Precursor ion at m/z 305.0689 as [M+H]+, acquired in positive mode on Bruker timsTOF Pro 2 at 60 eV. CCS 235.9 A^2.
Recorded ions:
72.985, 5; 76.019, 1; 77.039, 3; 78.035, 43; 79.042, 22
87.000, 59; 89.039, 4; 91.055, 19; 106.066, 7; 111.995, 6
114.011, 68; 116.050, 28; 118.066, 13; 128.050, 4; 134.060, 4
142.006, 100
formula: C15H13ClN2O3
smiles: Cn1cc(Cl)cc1C(=O)N1CC(C(=O)O)c2ccccc21
